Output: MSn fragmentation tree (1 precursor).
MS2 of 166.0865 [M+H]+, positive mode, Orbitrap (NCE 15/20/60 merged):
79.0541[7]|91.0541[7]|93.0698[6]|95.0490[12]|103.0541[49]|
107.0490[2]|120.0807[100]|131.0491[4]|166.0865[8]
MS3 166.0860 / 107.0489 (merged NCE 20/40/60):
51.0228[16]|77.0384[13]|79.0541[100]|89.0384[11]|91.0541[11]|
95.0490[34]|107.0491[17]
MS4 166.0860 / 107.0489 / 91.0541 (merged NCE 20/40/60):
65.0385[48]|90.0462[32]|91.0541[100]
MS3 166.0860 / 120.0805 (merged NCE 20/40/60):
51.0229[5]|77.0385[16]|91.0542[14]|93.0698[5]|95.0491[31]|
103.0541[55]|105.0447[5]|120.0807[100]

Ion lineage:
C9H12NO2+, minus C2H5NO gives C7H7O+, minus O gives C7H7+
C9H12NO2+, minus CH2O2 gives C8H10N+
Molecular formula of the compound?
C9H11NO2
Chemotaxonomic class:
Carboxylic acids and derivatives / Amino acids, peptides, and analogues
Proposed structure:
NC(Cc1ccccc1)C(=O)O
Molecule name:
phenylalanine
Taxa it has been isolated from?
Caenorhabditis elegans, Escherichia coli, Atractylodes lancea, among others
